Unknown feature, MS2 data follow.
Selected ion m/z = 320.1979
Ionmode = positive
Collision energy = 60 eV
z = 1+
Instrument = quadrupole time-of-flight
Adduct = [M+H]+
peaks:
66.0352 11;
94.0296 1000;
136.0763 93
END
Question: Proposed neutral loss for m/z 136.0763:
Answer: C9H16N2O2
Question: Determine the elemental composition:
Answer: C17H25N3O3
Question: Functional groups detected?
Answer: amide; piperidine; morpholine
Question: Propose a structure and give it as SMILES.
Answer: C12CCN(C(=O)c3cccn3C(C)C)CC1N(C(C)=O)CCO2
